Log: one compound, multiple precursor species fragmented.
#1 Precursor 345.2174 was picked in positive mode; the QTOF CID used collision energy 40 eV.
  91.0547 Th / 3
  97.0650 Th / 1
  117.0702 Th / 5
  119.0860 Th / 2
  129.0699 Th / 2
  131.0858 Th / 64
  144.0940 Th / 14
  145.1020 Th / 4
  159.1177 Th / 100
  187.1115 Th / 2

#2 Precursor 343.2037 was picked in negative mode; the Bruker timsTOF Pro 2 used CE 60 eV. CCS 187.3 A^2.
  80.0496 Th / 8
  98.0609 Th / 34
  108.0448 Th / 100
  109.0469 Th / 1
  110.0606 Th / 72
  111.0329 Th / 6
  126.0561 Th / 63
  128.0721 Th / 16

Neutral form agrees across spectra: 344.2101 from 345.2174 as [M+H]+, 344.2110 from 343.2037 as [M-H]-.
What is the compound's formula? C20H28N2O3
Which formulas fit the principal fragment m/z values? from the [M-H]- precursor, 128.0721 C6H10NO2-; 126.0561 C6H8NO2-; 110.0606 C6H8NO-; 108.0448 C6H6NO-; 98.0609 C5H8NO-
2D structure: Cc1cc(C)cc(C2(C(=O)NCC3(C(N)=O)CCOCC3)CCC2)c1
Identify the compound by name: 4-({[1-(3,5-dimethylphenyl)cyclobutyl]formamido}methyl)oxane-4-carboxamide
